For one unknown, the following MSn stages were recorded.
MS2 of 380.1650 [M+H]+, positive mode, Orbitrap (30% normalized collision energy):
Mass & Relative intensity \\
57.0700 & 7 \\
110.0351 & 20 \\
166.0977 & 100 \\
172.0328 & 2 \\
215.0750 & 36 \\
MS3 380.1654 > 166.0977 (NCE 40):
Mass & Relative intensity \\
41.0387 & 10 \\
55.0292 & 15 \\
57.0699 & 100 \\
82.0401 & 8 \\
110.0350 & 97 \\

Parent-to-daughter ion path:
C18H24ClFN5O+ -(C10H12ClFN2)-> C8H12N3O+
Q: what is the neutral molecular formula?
C18H23ClFN5O
Putative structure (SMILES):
CC(C)Cn1cc(NC(=O)N2CCN(c3ccc(F)cc3Cl)CC2)cn1
